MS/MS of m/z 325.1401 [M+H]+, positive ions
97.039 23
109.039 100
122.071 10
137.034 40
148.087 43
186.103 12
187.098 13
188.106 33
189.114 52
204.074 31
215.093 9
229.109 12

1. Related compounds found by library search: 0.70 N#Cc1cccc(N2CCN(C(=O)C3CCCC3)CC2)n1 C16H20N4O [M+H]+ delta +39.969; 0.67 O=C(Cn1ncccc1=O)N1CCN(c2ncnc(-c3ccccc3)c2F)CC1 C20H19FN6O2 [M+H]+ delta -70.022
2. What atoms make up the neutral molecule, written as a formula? C16H16N6O2
3. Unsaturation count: 12
4. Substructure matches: amide, pyridine, pyrazole
5. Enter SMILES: Cn1cc(-c2cc(CNC(=O)Cn3ncccc3=O)ccn2)cn1
6. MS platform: Orbitrap ID-X
7. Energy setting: NCE 45%
